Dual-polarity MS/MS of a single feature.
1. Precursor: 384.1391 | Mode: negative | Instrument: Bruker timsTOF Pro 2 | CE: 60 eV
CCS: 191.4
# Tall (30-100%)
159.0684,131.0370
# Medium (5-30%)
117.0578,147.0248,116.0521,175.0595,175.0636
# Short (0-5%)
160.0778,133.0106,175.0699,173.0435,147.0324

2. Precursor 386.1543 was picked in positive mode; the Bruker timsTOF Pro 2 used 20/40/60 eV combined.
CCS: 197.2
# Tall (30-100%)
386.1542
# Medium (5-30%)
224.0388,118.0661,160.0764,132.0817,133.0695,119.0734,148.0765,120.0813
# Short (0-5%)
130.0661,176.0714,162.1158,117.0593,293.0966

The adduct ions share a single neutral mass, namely 385.1464 from 384.1391 as [M-H]-; 385.1470 from 386.1543 as [M+H]+.
Question: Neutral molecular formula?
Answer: C20H23N3O3S
Question: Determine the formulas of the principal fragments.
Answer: from the [M+H]+ precursor, 224.0388 C10H10NO3S+, 160.0764 C10H10NO+, 132.0817 C9H10N+, 119.0734 C8H9N+, 118.0661 C8H8N+
Question: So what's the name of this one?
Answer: 7-{[3-(phenylamino)pyrrolidin-1-yl]sulfonyl}-2,3,4,5-tetrahydro-1H-1-benzazepin-2-one
Question: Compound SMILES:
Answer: O=C1CCCc2cc(S(=O)(=O)N3CCC(Nc4ccccc4)C3)ccc2N1
